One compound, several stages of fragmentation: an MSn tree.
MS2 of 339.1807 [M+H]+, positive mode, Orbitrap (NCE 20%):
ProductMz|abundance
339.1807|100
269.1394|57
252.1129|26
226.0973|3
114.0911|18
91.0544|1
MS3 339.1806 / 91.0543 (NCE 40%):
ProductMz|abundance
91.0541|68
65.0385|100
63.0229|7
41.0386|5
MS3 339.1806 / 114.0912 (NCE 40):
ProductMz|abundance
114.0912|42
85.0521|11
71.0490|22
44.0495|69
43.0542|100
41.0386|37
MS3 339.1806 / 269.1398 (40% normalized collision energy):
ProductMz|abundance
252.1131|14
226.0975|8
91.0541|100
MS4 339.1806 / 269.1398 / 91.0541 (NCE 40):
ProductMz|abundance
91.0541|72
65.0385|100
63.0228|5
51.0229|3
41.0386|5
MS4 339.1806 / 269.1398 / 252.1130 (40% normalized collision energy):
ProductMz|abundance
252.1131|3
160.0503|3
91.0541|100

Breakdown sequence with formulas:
C19H23N4O2+, minus C12H16N4O2 gives C7H7+
C19H23N4O2+, minus C13H11N3O gives C6H12NO+
C19H23N4O2+, minus C4H6O gives C15H17N4O+, minus C8H10N4O gives C7H7+
C19H23N4O2+, minus C4H6O gives C15H17N4O+, minus H3N gives C15H14N3O+
Provide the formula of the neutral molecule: C19H22N4O2
Resolved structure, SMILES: c1cccc(Cn2c(=O)n(CCNC(=O)CCC)c3ncccc32)c1
Proper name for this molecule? N-(2-{1-BENZYL-2-OXO-1H,2H,3H-IMIDAZO[4,5-B]PYRIDIN-3-YL}ETHYL)BUTANAMIDE
